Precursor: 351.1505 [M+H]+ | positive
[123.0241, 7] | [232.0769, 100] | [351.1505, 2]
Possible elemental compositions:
C21H19FN2O2 (+0.5 ppm), C14H19FN8S (-1.5 ppm), C10H22ClF3N6O2 (-3.6 ppm); 35 CHNOPSFCl formulas within 5 ppm
State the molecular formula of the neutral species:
C21H19FN2O2
MS2 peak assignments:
232.0769 C13H11FNO2+; 123.0241 C7H4FO+
Report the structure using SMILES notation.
O=C(NCC(c1ccco1)N1CCc2ccccc21)c1cccc(F)c1
Instrument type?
Orbitrap ID-X
Collision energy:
15% (normalized)
